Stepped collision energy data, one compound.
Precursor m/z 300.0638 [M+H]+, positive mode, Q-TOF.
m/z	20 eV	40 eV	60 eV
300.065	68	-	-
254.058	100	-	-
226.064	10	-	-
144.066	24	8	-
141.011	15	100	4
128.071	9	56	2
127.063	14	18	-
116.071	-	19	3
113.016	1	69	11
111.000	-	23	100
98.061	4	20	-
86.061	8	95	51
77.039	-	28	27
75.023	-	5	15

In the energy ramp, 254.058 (C12H13ClNO3+) starts as the base peak and 111.000 (C6H4Cl+) ends as it.
- Which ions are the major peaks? 254.058 C12H13ClNO3+; 144.066 C6H10NO3+; 141.011 C7H6ClO+; 128.071 C6H10NO2+; 127.063 C6H9NO2+; 116.071 C5H10NO2+; 113.016 C6H6Cl+; 111.000 C6H4Cl+
- Suggest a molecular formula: C13H14ClNO5
- Compound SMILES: O=C(O)C1CN(C(=O)COc2ccccc2Cl)CCO1
